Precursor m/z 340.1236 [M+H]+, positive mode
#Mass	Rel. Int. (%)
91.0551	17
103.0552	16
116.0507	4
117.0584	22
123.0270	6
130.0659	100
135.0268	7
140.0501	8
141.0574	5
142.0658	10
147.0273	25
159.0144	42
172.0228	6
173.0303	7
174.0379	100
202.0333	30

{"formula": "C17H17N5OS", "fragments": "202.0333 C11H8NOS+, 174.0379 C10H8NS+, 173.0303 C10H7NS+, 172.0228 C10H6NS+, 159.0144 C9H5NS+, 91.0551 C7H7+", "smiles": "Cc1ccc(-c2nc(C(=O)N3CCn4c(C)nnc4C3)cs2)cc1", "instrument": "Bruker timsTOF Pro 2", "collision_energy": "60 eV", "ccs": "186.4"}
